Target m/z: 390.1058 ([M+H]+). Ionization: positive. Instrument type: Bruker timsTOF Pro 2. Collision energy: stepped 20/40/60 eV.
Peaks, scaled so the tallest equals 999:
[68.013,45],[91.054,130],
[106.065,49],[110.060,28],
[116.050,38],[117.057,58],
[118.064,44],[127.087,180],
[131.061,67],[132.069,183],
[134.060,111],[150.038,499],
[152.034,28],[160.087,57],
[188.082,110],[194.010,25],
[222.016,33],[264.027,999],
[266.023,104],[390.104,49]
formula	C17H19N5O2S2
groups	amide, aniline nitrogen, thioether, benzene ring
smiles	Cc1ccccc1Nc1nnc(SCC(=O)Nc2cc(C(C)C)no2)s1
